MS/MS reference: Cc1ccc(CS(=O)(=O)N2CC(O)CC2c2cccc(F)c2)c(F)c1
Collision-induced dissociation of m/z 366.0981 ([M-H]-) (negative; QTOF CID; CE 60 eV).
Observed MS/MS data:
63.964 <1000>[O2S-] 79.958 <169>[O3S-] 106.042 <54> 120.060 <43> 121.063 <111> 123.061 <209>[C8H8F-] 130.066 <668>[C9H8N-] 133.045 <33>[C9H6F-] 134.037 <67> 145.054 <42>[C9H7NO-] 149.007 <45>[C8H5OS-] 158.059 <87> 160.055 <205>[C10H7FN-] 166.006 <50> 166.012 <43> 169.018 <77> 176.071 <22>
